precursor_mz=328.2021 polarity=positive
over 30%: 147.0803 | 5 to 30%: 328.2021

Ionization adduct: [M+H]+
Candidate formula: C19H25N3O2
Which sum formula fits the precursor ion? C19H26N3O2+
Assigned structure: OC1CC(Cn2cccn2)CC1NCc1ccc(OC2CC2)cc1
MS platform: Orbitrap ID-X
CE: NCE 15
